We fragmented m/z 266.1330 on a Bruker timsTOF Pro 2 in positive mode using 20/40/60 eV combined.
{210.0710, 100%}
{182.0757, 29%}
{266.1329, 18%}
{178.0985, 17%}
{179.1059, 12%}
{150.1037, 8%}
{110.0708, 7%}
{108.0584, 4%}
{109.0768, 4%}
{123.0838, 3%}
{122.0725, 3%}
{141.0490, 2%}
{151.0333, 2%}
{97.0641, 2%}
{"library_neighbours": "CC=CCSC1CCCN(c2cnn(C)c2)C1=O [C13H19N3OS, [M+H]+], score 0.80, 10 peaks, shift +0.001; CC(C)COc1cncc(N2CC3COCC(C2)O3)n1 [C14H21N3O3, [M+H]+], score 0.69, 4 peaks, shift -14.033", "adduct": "[M+H]+", "formula": "C13H19N3OS", "precursor_ion": "C13H20N3OS+", "smiles": "C=C(C)CSC1CCCN(c2cnn(C)c2)C1=O"}
